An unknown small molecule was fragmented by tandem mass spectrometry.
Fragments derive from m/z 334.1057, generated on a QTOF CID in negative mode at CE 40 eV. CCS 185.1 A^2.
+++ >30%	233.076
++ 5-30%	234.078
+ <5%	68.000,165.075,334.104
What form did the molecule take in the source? [M-H]-. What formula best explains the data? C16H21N3OS2. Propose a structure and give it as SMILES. C1CCCCC1(C(=O)Nc1nnc(C(C)C)s1)c1cccs1.
